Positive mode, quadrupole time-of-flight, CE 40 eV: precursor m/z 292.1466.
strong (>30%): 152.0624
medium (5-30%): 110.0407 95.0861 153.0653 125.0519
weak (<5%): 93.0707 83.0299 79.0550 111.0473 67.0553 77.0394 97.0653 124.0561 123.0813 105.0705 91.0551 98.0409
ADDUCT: [M+H]+
PRECURSOR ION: C15H19FN3O2+
FORMULA: C15H18FN3O2
RDBE: 8
GROUPS: amide; benzene ring; pyrazole; aryl fluoride
SMILES: c1(F)ccc2c(NC(=O)CCC3CCOCC3)n[nH]c2c1
